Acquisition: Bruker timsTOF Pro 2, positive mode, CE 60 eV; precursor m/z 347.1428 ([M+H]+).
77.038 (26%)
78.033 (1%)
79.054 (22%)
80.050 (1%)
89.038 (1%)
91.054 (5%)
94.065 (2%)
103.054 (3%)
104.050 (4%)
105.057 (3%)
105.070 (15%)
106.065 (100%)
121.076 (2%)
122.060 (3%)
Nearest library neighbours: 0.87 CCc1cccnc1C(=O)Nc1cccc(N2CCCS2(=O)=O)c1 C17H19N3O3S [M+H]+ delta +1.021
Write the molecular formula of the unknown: C18H22N2O3S
Suggested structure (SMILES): CCc1cccc(CC)c1S(=O)(=O)Nc1ccc(CC(N)=O)cc1
